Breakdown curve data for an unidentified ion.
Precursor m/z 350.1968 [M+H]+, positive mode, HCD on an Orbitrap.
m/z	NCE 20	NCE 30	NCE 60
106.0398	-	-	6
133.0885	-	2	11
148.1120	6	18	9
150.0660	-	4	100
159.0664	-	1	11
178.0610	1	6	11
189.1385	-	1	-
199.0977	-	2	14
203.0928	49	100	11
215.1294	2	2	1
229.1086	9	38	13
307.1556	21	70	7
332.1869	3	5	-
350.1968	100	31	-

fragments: 307.1556 C18H19N4O+; 229.1086 C12H13N4O+; 203.0928 C10H11N4O+; 199.0977 C11H11N4+; 159.0664 C8H7N4+; 148.1120 C10H14N+; 133.0885 C9H11N+
formula: C20H23N5O
smiles: Cc1ccc(C)c(N2CCN(C(=O)c3cc(C)n4nccc4n3)CC2)c1
name: 1-(2,5-DIMETHYLPHENYL)-4-{7-METHYLPYRAZOLO[1,5-A]PYRIMIDINE-5-CARBONYL}PIPERAZINE
